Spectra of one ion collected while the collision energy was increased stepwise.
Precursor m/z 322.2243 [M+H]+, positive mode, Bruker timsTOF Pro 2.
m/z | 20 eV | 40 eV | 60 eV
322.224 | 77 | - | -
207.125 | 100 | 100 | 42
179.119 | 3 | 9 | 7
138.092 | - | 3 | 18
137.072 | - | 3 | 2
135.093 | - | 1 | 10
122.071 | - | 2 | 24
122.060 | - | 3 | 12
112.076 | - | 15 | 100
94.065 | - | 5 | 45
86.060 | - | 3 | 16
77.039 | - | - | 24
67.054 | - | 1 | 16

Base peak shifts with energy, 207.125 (C10H15N4O+) first, then 112.076 (C6H10NO+) at the top of the ramp.
Question: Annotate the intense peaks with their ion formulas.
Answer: 207.125 C10H15N4O+; 138.092 C8H12NO+; 135.093 C8H11N2+; 122.071 C6H8N3+; 122.060 C7H8NO+; 112.076 C6H10NO+; 94.065 C6H8N+; 86.060 C4H8NO+
Question: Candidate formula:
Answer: C16H27N5O2
Question: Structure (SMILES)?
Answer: CN(CCN1CCOC(C)(C)C1)C(=O)C1CCc2[nH]nnc2C1
